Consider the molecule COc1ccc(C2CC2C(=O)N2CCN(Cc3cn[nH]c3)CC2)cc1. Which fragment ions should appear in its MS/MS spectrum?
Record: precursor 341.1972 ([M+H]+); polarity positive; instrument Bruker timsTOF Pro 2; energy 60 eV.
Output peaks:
81.0452 / 61 [C4H5N2+]; 91.0545 / 38 [C7H7+]; 115.0544 / 39 [C9H7+]; 131.0495 / 42 [C9H7O+]; 132.0573 / 54 [C7H6N3+]; 142.0417 / 45; 157.0654 / 30 [C11H9O+]; 160.0523 / 100 [C8H6N3O+]
